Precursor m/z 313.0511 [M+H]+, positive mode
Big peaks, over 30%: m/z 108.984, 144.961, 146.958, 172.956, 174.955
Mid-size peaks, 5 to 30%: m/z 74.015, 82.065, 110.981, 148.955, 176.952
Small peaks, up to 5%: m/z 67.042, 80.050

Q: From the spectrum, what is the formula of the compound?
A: C14H14Cl2N2O2
Q: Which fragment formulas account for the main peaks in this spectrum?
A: 172.956 C7H3Cl2O+, 144.961 C6H3Cl2+, 108.984 C6H2Cl+
Q: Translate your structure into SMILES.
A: Cc1onc(C)c1CCNC(=O)c1c(Cl)cccc1Cl
Q: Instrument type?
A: Bruker timsTOF Pro 2
Q: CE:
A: 60 eV
Q: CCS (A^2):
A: 163.8
